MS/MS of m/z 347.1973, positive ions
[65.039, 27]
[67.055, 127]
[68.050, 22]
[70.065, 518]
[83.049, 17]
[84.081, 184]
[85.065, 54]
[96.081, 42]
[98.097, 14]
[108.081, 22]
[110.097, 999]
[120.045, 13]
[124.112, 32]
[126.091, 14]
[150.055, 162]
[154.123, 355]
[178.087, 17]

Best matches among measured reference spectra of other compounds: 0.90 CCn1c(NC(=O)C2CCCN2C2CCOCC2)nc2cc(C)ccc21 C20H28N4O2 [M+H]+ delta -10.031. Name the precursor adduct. [M+H]+. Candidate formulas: C19H26N2O4 (+2.2 ppm), C17H31O5P (-2.6 ppm), C13H28F2N2O6 (-4.4 ppm); 39 CHNOPSFCl formulas within 10 ppm. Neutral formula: C19H26N2O4. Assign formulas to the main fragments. 154.123 C9H16NO+; 110.097 C7H12N+; 70.065 C4H8N+. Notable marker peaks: 70.065 = pyrrolinium (proline/pyrrolidine immonium). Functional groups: ester; amide; tertiary amine; benzene ring; pyrrolidine. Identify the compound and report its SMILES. CCOC(=O)c1cccc(NC(=O)C2CCCN2C2CCOCC2)c1. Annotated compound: ethyl 3-[1-(oxan-4-yl)pyrrolidine-2-amido]benzoate. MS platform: Bruker timsTOF Pro 2. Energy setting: 60 eV. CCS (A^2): 192.4.
